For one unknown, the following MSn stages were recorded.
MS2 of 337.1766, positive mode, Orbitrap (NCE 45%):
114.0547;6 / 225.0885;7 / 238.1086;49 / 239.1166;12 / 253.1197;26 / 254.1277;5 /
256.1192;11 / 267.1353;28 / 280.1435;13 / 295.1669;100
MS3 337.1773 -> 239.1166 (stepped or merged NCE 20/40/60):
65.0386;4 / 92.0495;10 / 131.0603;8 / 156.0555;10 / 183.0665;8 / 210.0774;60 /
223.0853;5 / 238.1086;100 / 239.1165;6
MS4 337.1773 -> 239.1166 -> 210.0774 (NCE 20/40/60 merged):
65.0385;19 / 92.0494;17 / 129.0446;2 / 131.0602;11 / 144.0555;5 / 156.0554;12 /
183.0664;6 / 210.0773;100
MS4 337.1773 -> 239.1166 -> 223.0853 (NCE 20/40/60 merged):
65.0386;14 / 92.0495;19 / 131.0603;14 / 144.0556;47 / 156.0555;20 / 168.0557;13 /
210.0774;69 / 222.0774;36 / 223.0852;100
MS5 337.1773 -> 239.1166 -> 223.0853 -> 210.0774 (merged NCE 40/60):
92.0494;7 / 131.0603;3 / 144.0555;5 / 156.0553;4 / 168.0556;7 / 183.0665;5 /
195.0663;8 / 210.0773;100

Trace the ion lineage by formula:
C18H21N6O+ -(C5H8NO)-> C13H13N5+ -(C2H5)-> C11H8N5+
C18H21N6O+ -(C5H8NO)-> C13H13N5+ -(CH4)-> C12H9N5+ -(CH)-> C11H8N5+
- Which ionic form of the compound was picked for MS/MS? [M+H]+
- Proposed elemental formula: C18H20N6O
- Structure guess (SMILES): CCn1cnc2c(Nc3ccc(N(C(C)=O)C4CC4)cc3)ncnc21
